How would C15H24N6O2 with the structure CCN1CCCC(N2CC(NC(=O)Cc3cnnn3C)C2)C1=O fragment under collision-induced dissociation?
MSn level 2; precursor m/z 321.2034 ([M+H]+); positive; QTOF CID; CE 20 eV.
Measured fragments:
82.066:38 84.081:56 96.081:54 98.097:189 108.081:41 113.071:63 125.071:141 127.123:52 139.087:76 151.087:140 153.103:42 153.139:66 155.118:336 167.107:79 169.134:34 181.134:999 252.171:460 275.188:26 293.198:364 321.204:735
Collision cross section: 184.6
